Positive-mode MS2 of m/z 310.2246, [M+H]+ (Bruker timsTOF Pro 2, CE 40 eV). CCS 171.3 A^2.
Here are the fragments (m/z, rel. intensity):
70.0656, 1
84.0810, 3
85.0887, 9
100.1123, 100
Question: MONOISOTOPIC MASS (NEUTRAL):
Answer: 309.2165
Question: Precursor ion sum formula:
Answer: C15H28N5O2+
Question: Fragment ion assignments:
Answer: 100.1123 C6H14N+; 85.0887 C5H11N+; 84.0810 C5H10N+
Question: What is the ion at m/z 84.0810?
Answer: C5H10N+
Question: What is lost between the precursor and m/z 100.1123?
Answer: C9H14N4O2
Question: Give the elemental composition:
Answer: C15H27N5O2
Question: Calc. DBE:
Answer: 5
Question: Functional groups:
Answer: amide, tertiary amine, piperazine
Question: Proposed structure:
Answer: C1CN(C)C(c2nc(C)no2)CN1C(=O)C(C(C)C)N(C)C
